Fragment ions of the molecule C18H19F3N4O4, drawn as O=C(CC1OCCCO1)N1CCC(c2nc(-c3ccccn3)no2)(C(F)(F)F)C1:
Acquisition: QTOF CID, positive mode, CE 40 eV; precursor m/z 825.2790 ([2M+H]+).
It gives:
(413.143,100)(C18H20F3N4O4+)  (129.055,14)(C6H9O3+)  (87.044,3)(C4H7O2+)  (71.013,2)(C3H3O2+)
